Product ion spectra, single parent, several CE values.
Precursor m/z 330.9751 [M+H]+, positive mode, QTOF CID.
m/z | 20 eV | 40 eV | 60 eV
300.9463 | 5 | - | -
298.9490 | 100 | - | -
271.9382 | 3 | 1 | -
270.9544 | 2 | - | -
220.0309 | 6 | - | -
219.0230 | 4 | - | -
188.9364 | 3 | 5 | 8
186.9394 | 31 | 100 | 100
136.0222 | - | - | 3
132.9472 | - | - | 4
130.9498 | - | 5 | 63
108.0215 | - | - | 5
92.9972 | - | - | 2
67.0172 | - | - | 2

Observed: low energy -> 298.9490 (C10H8BrN2O2S+) base peak; high energy -> 186.9394 (C6H4BrO2+) base peak.
Note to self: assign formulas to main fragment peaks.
298.9490 C10H8BrN2O2S+, 186.9394 C6H4BrO2+, 130.9498 C4H4Br+
Provide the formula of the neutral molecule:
C11H11BrN2O3S
In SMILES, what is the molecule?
COCc1csc(NC(=O)c2oc(Br)cc2C)n1
